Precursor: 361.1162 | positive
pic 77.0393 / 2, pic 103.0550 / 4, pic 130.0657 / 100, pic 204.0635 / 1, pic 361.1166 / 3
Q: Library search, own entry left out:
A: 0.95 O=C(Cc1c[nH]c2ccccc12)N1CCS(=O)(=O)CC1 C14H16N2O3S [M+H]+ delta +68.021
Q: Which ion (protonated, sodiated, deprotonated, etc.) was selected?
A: [M+H]+
Q: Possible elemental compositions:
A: C12H15F3N8S (-0.9 ppm), C19H15F3N2O2 (+1.0 ppm), C14H22ClN4O3P (-8.0 ppm), C14H13F5N6 (-9.1 ppm); 111 CHNOPSFCl formulas within 10 ppm
Q: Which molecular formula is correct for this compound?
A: C19H15F3N2O2
Q: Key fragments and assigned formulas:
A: 130.0657 C9H8N+
Q: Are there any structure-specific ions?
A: 130.0657 = indolylmethyl (quinolinium)
Q: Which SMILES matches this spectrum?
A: O=C(Cc1c[nH]c2ccccc12)N1CCOc2ccc(C(F)(F)F)cc21
Q: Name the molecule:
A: 2-(1H-indol-3-yl)-1-[6-(trifluoromethyl)-3,4-dihydro-2H-1,4-benzoxazin-4-yl]ethan-1-one
Q: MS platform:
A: Bruker timsTOF Pro 2
Q: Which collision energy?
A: stepped 20/40/60 eV
Q: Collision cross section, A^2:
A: 181.6
